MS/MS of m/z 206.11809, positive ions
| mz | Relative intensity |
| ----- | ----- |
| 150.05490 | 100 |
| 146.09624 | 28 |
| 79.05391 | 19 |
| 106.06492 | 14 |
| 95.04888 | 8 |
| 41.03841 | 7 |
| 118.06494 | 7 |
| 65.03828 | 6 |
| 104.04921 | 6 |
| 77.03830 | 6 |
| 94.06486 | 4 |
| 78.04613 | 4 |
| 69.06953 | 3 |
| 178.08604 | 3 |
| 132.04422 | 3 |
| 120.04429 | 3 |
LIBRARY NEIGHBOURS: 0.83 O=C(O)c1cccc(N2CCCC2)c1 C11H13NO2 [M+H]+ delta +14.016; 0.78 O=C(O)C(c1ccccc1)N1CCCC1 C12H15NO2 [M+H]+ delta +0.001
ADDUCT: [M+H]+
CANDIDATE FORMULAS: C5H15N7S (-0.7 ppm), C12H15NO2 (+2.6 ppm), C9H16FNO3 (-3.0 ppm)
FORMULA: C12H15NO2
SMILES: O=C(O)c1ccc(N2CCCCC2)cc1
INSTRUMENT: Orbitrap ID-X
COLLISION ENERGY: NCE 60%
